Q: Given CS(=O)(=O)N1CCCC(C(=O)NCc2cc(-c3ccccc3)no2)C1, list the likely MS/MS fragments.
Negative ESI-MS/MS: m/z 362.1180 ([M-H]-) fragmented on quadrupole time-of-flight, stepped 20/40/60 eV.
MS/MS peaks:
> 30 %:
181.098 [C9H13N2O2-],259.076,284.141 [C16H18N3O2-],362.118 [C17H20N3O4S-]
5–30 %:
93.998 [CH4NO2S-],152.072,188.038 [C7H10NO3S-],205.064 [C7H13N2O3S-]
Collision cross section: 187.8
